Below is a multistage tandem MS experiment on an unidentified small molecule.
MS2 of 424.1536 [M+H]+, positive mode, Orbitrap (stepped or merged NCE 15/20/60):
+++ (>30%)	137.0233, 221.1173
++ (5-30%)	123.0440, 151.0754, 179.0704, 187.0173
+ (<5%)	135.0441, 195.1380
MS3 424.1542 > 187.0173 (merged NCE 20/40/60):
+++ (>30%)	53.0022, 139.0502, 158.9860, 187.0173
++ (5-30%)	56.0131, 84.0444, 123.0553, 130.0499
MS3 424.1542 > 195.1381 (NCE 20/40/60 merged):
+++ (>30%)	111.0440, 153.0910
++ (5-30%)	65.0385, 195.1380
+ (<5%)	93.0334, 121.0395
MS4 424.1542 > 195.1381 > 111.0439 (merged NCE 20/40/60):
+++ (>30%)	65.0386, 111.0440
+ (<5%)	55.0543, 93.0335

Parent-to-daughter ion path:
C19H26N3O6S+ -(C13H19NO3)-> C6H7N2O3S+
C19H26N3O6S+ -(C7H7N3O4S)-> C12H19O2+
Which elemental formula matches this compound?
C19H25N3O6S
Structure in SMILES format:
CCCOc1ccc(C(=O)NS(=O)(=O)c2cnn3c2OCCC3)c(OCCC)c1
